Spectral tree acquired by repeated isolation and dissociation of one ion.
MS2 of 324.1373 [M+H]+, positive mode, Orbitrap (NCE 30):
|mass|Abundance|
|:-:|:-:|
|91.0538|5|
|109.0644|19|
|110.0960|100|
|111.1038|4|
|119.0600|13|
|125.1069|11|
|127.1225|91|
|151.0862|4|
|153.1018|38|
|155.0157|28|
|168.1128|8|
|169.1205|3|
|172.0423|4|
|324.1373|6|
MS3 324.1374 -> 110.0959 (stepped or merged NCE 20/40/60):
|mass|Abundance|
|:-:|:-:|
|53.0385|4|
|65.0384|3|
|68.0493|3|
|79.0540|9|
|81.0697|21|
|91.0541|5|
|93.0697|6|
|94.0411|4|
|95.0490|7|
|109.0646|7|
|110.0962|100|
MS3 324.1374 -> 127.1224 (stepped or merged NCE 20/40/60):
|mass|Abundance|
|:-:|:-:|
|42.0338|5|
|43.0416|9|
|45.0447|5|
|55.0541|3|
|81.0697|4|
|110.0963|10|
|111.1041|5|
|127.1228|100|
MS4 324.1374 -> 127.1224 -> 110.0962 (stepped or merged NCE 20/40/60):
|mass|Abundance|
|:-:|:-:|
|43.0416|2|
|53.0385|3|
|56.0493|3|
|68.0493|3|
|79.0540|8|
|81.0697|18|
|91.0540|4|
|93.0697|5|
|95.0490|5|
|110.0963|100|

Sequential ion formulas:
C15H22N3O3S+ -(C8H10N2O3S)-> C7H12N+
C15H22N3O3S+ -(C8H7NO3S)-> C7H15N2+ -(H3N)-> C7H12N+
Q: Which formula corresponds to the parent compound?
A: C15H21N3O3S
Q: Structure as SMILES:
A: Cc1ccc(S(=O)(=O)NC(=O)NN2CC3CCCC3C2)cc1
Q: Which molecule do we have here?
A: gliclazide
